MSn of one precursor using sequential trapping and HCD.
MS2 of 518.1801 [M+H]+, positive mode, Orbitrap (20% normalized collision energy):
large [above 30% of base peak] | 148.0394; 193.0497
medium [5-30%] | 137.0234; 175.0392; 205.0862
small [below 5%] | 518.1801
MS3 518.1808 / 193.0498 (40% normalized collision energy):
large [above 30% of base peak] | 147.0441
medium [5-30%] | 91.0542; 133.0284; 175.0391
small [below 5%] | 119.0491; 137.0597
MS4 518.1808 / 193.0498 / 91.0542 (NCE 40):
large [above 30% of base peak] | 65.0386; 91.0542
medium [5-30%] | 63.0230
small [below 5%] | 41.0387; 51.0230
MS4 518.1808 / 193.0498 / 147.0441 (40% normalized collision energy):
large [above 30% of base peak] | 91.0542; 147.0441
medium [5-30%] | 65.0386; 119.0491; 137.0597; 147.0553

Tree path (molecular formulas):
C29H28NO8+, minus C19H19NO4 gives C10H9O4+, minus C3H2O4 gives C7H7+
C29H28NO8+, minus C19H19NO4 gives C10H9O4+, minus CH2O2 gives C9H7O2+
FORMULA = C29H27NO8
SMILES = O=C(O)CCc1cc(C(=O)c2ccc(OC3CCCC3)cc2O)ccc1OCc1ccc2c(=O)[nH]oc2c1
